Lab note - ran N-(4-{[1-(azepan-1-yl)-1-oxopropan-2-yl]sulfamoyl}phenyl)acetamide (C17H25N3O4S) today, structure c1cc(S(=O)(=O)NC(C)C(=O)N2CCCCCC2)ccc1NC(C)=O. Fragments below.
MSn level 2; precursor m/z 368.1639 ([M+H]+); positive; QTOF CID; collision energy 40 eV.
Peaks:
93.0338 11 C6H5O+
100.1124 27 C6H14N+
108.0447 34 C6H6NO+
134.0605 100 C8H8NO+
156.0117 10 C6H6NO2S+
162.0648 12
198.0224 88 C8H8NO3S+
233.0962 12
Ion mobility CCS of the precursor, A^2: 188.6
